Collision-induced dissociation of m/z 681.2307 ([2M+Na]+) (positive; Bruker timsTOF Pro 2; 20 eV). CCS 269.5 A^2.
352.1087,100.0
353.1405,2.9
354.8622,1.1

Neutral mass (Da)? 329.1198. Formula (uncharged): C17H19N3O2S.
